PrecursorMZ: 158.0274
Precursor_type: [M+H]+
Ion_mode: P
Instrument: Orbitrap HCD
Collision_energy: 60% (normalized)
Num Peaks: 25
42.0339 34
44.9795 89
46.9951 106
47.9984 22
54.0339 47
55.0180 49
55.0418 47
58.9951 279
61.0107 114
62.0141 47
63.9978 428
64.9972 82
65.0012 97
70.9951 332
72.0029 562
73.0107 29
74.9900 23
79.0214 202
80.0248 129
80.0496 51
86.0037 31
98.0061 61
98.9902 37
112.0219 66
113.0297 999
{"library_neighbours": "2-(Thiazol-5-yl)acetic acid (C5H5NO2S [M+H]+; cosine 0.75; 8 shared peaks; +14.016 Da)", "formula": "C6H7NO2S", "precursor_ion": "C6H8NO2S+", "smiles": "Cc1ncc(CC(=O)O)s1"}
